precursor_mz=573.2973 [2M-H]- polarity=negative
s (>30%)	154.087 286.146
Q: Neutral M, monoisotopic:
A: 287.1521
Q: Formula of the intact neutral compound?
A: C17H21NO3
Q: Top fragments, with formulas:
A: 286.146 C17H20NO3-, 154.087 C8H12NO2-
Q: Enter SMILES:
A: Cc1ccccc1CC(=O)N1CC2(CCCC2)C1C(=O)O
Q: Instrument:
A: Bruker timsTOF Pro 2
Q: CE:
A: 20/40/60 eV combined
Q: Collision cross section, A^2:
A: 238.9
